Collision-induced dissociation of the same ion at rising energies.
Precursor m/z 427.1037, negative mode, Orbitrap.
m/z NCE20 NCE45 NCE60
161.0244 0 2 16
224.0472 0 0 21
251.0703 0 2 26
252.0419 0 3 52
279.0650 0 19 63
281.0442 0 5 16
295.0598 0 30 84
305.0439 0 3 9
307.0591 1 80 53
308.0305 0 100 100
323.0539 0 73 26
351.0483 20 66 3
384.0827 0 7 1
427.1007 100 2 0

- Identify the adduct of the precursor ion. [M-H]-
- Label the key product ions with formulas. 351.0483 C19H11O7-; 323.0539 C18H11O6-; 308.0305 C17H8O6-; 307.0591 C18H11O5-; 295.0598 C17H11O5-; 281.0442 C16H9O5-; 279.0650 C17H11O4-; 252.0419 C15H8O4-
- From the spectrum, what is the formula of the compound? C22H20O9
- Chemical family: Benzopyrans / 1-benzopyrans
- Proposed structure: CC(C)(O)CC(O)c1ccc(O)c2c(=O)c3c(O)c4c(cc3oc12)OC1OC=CC41O
